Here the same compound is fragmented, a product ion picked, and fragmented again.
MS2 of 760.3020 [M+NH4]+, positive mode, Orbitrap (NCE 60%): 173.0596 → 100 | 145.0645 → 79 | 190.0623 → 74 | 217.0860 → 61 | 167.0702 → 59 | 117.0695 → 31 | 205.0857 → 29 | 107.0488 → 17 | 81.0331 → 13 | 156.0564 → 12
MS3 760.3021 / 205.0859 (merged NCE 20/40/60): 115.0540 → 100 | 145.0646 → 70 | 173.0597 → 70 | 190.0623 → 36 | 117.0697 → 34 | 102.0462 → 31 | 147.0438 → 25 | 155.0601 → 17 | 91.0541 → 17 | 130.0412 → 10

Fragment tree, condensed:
C34H50NO18+, minus C22H37NO15 gives C12H13O3+
1. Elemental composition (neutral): C34H46O18
2. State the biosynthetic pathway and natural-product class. Shikimates and Phenylpropanoids; Lignans
3. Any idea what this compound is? Liriodendrin
4. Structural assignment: COc1cc(C2OCC3C(c4cc(OC)c(OC5OC(CO)C(O)C(O)C5O)c(OC)c4)OCC23)cc(OC)c1OC1OC(CO)C(O)C(O)C1O
